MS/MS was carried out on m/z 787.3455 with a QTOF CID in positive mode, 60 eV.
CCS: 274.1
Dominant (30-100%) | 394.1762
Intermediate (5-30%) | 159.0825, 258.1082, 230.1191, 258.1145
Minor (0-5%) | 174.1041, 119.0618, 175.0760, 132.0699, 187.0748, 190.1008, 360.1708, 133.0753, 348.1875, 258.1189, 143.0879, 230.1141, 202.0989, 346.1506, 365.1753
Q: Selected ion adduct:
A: [2M+H]+
Q: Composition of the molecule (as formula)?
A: C22H23N3O4
Q: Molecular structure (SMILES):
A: Cc1ccc2c(CN3CCN(c4ccccc4[N+](=O)[O-])CC3)cc(=O)oc2c1C
